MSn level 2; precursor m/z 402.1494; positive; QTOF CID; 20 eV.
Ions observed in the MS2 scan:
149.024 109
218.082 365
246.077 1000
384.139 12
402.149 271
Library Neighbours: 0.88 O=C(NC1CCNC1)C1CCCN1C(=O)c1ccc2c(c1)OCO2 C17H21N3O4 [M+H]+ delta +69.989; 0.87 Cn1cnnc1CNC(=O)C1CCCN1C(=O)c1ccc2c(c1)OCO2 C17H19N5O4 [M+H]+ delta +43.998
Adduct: [M+H]+
Candidate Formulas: C15H26F3N3O2S2 (+0.7 ppm), C20H23N3O4S (+3.0 ppm), C15H30Cl2N3O3P (+4.8 ppm), C9H23ClF3N7O5 (+5.0 ppm), C10H18F3N9O5 (+9.5 ppm); 134 CHNOPSFCl formulas within 10 ppm
Formula: C20H23N3O4S
Groups: amide; benzene ring; pyrrolidine; thiazole
Smiles: c12ccc(C(=O)N3CCCC3C(=O)Nc3nc(C(C)(C)C)cs3)cc1OCO2
